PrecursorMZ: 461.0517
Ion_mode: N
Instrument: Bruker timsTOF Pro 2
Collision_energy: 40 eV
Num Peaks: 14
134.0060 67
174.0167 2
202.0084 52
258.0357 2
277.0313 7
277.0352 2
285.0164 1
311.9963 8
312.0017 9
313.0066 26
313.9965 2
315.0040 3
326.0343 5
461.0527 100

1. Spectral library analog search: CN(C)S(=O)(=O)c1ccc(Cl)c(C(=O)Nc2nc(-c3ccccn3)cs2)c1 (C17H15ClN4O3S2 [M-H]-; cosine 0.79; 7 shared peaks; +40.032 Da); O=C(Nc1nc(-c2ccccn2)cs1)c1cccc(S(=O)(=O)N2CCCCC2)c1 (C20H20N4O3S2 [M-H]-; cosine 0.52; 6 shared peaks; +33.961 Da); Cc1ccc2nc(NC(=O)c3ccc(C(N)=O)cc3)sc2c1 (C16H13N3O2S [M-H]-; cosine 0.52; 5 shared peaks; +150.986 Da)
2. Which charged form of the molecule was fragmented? [M-H]-
3. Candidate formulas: C20H19ClN4O3S2 (+0.6 ppm), C19H17F3O8S (-1.4 ppm), C22H20Cl2F4S (-2.0 ppm), C25H16Cl2F4 (+5.3 ppm), C14H24Cl2N4O5S2 (+5.3 ppm); 456 CHNOPSFCl formulas within 10 ppm
4. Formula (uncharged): C20H19ClN4O3S2
5. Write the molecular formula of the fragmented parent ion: C20H18ClN4O3S2-
6. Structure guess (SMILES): O=C(Nc1nc(-c2ccccn2)cs1)c1cc(S(=O)(=O)N2CCCCC2)ccc1Cl
